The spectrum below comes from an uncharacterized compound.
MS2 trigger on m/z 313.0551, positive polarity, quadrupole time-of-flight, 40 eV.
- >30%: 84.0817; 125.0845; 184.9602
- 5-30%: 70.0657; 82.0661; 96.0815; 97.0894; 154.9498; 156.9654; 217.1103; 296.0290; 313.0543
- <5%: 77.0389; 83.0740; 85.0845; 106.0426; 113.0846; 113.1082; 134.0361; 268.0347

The [M+H]+ assignment implies a neutral mass of 313.0551 - 1.0073 = 312.0478 Da.
The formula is C13H17BrN2O2 (+1.5 ppm, RDBE 6).
Going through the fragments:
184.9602 C7H6BrO+, loss of C6H12N2O
156.9654 C6H6Br+, loss of C7H12N2O2
154.9498 C6H4Br+, loss of C7H14N2O2
125.0845 C7H11NO+, loss of C6H7BrNO
84.0817 C5H10N+, loss of C8H8BrNO2
Annotated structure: 1-[2-(aminomethyl)pyrrolidin-1-yl]-2-(3-bromophenoxy)ethan-1-one (C13H17BrN2O2), NCC1CCCN1C(=O)COc1cccc(Br)c1
